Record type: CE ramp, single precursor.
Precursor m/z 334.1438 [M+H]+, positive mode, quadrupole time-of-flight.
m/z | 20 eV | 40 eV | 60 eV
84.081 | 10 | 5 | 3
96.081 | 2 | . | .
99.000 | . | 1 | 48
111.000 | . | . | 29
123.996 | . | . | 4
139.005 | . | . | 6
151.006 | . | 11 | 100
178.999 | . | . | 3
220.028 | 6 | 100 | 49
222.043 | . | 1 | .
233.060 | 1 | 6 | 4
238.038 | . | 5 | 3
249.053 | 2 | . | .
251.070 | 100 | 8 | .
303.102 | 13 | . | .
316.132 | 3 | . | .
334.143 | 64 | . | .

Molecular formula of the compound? C16H20ClN5O. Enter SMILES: CNC1CCN(C(=O)c2nc(C)n(-c3ccc(Cl)cc3)n2)CC1.
